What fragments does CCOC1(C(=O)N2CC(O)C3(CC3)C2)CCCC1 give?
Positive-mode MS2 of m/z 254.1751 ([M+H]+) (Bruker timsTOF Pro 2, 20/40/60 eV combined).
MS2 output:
masses = [67.055, 68.050, 77.039, 79.055, 85.065, 94.066, 95.050, 96.081, 97.065, 112.076, 113.096, 114.093, 122.061, 140.071, 180.139, 190.123, 208.133, 254.175]
heights = [22, 5, 26, 26, 37, 17, 84, 91, 5, 5, 55, 18, 10, 21, 19, 55, 100, 16]
annotation = ["C5H7+", "C4H6N+", "C6H5+", "C6H7+", "C5H9O+", "C6H8N+", "C6H7O+", "C6H10N+", "C6H9O+", "C6H10NO+", "C7H13O+", "C6H12NO+", "C7H8NO+", "C7H10NO2+", "C11H18NO+", "C12H16NO+", "C12H18NO2+", "C14H24NO3+"]
CCS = 158.7
